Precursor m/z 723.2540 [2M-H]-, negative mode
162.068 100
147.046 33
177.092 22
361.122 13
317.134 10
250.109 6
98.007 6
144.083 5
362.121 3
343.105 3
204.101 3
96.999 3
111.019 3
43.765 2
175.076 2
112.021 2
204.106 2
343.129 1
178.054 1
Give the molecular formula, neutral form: C18H22N2O4S. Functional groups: carboxylic acid, methoxy, tertiary amine, benzene ring, thiazole. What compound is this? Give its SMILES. COc1cc2c(cc1OC)C(CC(=O)O)N(Cc1cnc(C)s1)CC2. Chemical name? 2-{6,7-dimethoxy-2-[(2-methyl-1,3-thiazol-5-yl)methyl]-1,2,3,4-tetrahydroisoquinolin-1-yl}acetic acid. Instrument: Bruker timsTOF Pro 2. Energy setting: 60 eV. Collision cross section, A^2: 276.3.
